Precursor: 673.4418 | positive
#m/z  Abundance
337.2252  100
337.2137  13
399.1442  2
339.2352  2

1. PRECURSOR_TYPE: [2M+H]+
2. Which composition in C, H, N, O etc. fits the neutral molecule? C17H28N4O3
3. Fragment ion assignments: 337.2252 C17H29N4O3+
4. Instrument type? Bruker timsTOF Pro 2
5. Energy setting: 40 eV
6. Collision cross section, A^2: 262.4
